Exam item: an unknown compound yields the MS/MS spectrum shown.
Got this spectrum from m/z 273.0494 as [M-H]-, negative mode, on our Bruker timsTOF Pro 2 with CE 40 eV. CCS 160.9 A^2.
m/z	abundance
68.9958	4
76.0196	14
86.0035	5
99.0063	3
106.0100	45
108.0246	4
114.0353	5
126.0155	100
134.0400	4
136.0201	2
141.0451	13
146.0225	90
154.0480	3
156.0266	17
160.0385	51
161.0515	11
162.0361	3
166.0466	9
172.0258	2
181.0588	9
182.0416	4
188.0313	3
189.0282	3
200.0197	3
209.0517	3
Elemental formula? C11H9F3N2O3. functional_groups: carboxylic acid, amide, pyridine, trifluoromethyl. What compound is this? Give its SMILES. O=C(NC1(C(=O)O)CC1)c1ccc(C(F)(F)F)cn1.
